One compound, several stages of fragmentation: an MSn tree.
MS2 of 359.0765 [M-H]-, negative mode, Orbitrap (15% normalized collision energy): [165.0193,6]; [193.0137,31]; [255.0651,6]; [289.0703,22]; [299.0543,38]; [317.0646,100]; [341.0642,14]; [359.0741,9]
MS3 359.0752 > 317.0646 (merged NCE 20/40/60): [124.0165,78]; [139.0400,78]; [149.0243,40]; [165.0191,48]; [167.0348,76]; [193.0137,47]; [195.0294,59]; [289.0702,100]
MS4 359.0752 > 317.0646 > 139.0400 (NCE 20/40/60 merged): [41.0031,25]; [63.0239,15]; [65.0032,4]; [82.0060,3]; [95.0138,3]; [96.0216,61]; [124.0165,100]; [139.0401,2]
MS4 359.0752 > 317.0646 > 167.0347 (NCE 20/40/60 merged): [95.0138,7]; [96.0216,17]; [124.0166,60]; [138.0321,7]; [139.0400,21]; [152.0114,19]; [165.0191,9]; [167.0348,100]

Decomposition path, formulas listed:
C18H15O8- -(C2H2O)-> C16H13O7- -(C9H6O4)-> C7H7O3-
C18H15O8- -(C2H2O)-> C16H13O7- -(C8H6O3)-> C8H7O4-
{"formula": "C18H16O8", "class": "O-methylated flavonoids", "np_class": "Shikimates and Phenylpropanoids / Flavonoids / Dihydroflavonols", "smiles": "COc1cc(O)c2c(c1)OC(c1ccc(O)c(O)c1)C(OC(C)=O)C2=O", "name": "3-O-acetylpadmatin"}
